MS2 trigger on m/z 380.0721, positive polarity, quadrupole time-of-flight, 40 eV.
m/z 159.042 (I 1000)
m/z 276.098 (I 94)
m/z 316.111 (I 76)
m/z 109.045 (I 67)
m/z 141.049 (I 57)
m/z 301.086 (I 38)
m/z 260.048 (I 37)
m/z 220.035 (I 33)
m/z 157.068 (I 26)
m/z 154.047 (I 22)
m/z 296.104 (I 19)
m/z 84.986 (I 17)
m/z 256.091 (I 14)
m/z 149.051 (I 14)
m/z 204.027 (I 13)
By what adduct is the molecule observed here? [M+H]+
Formula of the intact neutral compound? C14H16F3N3O2S2
Q: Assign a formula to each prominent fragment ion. 141.049 C6H9N2S+, 109.045 C7H6F+
Structure, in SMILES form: CC(C)(C)c1nnc(NS(=O)(=O)Cc2ccccc2C(F)(F)F)s1
